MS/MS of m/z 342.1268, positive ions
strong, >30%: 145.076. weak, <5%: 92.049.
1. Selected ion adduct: [M+H]+
2. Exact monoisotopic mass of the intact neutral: 341.1198
3. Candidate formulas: C10H15N9O5 (-0.3 ppm), C18H19N3O2S (-0.8 ppm), C12H18F3N3O5 (-1.0 ppm), C26H15N (-2.7 ppm), C19H20NO3P (+4.2 ppm); 33 CHNOPSFCl formulas within 5 ppm
4. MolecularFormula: C18H19N3O2S
5. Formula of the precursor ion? C18H20N3O2S+
6. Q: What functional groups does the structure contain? sulfonamide; benzene ring; imidazole
7. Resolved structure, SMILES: Cc1ccc(C)c(S(=O)(=O)N2CC(c3nc4ccccc4[nH]3)C2)c1
8. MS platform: Orbitrap ID-X
9. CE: NCE 60%
